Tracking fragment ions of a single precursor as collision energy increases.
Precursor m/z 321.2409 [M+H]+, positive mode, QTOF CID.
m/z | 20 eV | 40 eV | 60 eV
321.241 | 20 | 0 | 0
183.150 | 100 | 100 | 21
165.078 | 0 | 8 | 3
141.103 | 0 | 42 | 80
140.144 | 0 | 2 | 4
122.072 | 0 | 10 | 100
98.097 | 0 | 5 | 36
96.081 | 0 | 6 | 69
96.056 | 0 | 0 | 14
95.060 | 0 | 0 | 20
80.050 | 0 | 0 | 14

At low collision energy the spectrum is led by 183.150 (C10H19N2O+); at high energy, 122.072 (C6H8N3+) takes over.
{"formula": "C16H28N6O", "smiles": "c1ccnc(NCCNC(=O)NCC2CCCN(C(C)C)C2)n1"}
